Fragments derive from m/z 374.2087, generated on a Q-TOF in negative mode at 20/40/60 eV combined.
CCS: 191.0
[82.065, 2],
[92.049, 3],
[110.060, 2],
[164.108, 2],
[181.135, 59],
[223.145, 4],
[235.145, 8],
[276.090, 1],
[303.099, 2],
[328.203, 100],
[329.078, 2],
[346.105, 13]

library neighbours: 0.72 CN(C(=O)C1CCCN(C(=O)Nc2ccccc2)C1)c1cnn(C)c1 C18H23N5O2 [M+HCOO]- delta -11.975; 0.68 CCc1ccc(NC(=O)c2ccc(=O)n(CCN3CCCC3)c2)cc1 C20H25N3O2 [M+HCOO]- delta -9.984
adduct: [M+HCOO]-
formula: C19H27N3O2
fragments: 328.203 C19H26N3O2-, 235.145 C13H19N2O2-, 223.145 C12H19N2O2-, 181.135 C10H17N2O-
smiles: O=C(CCCc1ccccn1)NC1(C(=O)NCC2CC2)CCCC1
